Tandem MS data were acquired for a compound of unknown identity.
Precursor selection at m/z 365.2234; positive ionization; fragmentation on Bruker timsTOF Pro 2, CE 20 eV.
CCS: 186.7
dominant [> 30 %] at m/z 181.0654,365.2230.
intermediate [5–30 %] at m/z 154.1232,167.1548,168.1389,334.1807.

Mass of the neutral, [M+H]+ basis: 365.2234 - 1.0073 = 364.2161 Da
Formula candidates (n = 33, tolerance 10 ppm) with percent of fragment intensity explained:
C23H28N2O2 +2.9 ppm, 100%
C13H26F2N8O2 +4.0 ppm, 30%
C18H29ClN6 +5.2 ppm, 88%
The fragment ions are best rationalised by C23H28N2O2 (delta +2.9 ppm, RDBE 11).
Fragment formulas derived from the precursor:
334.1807 C22H24NO2+, loss of methylamine (CH5N)
181.0654 C13H9O+, loss of C10H20N2O
168.1389 C10H18NO+, loss of C13H11NO
167.1548 C10H19N2+, loss of C13H10O2
154.1232 C9H16NO+, loss of C14H13NO
Candidate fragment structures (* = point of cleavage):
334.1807 *C(=O)CC1(CNC(=O)c2ccccc2-c2ccccc2)CCCCC1
181.0654 *C(=O)c1ccccc1-c1ccccc1
168.1389 *CC1(CC(=O)NC)CCCCC1
154.1232 *C1(CC(=O)NC)CCCCC1
The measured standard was N-({1-[(methylcarbamoyl)methyl]cyclohexyl}methyl)-[1,1'-biphenyl]-2-carboxamide (C23H28N2O2), SMILES c1ccc(C(=O)NCC2(CC(=O)NC)CCCCC2)c(-c2ccccc2)c1.
